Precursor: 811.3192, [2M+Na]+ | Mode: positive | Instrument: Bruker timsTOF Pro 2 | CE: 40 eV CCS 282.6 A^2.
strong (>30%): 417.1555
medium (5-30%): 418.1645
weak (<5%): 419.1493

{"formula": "C20H27ClN2O4"}
